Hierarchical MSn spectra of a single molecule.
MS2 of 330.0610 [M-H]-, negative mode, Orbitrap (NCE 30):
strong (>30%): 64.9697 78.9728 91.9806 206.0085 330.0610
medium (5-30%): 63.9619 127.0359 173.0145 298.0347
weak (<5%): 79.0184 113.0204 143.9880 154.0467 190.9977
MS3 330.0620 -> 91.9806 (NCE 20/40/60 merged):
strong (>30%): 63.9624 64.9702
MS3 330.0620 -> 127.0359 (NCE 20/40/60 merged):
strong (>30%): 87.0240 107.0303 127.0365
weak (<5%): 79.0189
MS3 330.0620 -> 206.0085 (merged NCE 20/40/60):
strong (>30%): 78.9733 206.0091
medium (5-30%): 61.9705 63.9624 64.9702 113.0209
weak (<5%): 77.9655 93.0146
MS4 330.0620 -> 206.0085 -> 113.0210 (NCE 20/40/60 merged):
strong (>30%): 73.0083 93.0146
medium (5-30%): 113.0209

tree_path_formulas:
C14H14F2NO4S- -(C13H12F2O2)-> CH2NO2S-
C14H14F2NO4S- -(C7H9NO4S)-> C7H5F2-
C14H14F2NO4S- -(C4H9FO3)-> C10H5FNOS-
FORMULA: C14H15F2NO4S
SMILES: COC(CNS(=O)(=O)Cc1cc(F)cc(F)c1)c1ccco1
